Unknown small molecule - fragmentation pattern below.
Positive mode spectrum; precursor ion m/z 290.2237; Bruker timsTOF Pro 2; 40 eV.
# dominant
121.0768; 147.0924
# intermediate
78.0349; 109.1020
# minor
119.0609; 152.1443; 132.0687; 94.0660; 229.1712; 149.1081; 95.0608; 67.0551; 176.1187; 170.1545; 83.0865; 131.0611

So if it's [M+H]+, the molecule itself is 290.2237 - 1.0073 = 289.2164 Da.
6 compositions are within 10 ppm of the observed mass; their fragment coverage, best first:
C17H27N3O +3.5 ppm, 95%
C10H24FN9 +8.8 ppm, 11%
C14H28FN3O2 -0.5 ppm, 7%
C17H27N3O was retained as the molecular formula: +3.5 ppm, RDBE 6, best fragment agreement.
Subformula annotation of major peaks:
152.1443 C10H18N+, loss of C7H10N2O
147.0924 C9H11N2+, loss of C8H17NO
121.0768 C7H9N2+, loss of C10H19NO
119.0609 C7H7N2+, loss of C10H21NO
109.1020 C8H13+, loss of C9H15N3O
78.0349 C5H4N+, loss of C12H24N2O
This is 1-cyclohexyl-2-[4-(pyridin-2-yl)piperazin-1-yl]ethan-1-ol (C17H27N3O): OC(CN1CCN(c2ccccn2)CC1)C1CCCCC1
